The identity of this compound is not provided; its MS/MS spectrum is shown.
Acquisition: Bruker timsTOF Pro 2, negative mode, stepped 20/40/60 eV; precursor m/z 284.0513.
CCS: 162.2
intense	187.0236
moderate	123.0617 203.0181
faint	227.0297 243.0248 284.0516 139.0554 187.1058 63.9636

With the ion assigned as [M-H]-, the free molecule has mass 284.0513 + 1.0073 = 285.0586.
Exam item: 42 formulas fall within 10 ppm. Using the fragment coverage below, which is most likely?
C11H12FN3O3S +0.8 ppm, 99%
C8H13F2N3O4S -3.2 ppm, 99%
C9H17FNO4PS -5.0 ppm, 99%
C10H17ClFNO3S -5.6 ppm, 99%
C11H15N3O2S2 -7.0 ppm, 99%
Fragment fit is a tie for C11H12FN3O3S and C11H15N3O2S2. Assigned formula C11H12FN3O3S (+0.8 ppm, RDBE 7).
Candidate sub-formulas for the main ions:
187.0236 C8H8FO2S-, loss of C3H3N3O
123.0617 C8H8F-, loss of C3H3N3O3S
Substructure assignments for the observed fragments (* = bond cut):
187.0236 *S(=O)(=O)c1cc(C)c(F)c(C)c1
123.0617 *c1cc(C)c(F)c(C)c1
Record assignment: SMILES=Cc1cc(S(=O)(=O)Nc2nonc2C)cc(C)c1F; formula=C11H12FN3O3S
